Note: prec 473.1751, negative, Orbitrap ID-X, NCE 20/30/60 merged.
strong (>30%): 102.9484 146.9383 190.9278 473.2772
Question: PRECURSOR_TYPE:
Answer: [M+HCOO]-
Question: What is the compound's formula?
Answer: C21H22F2N6O2
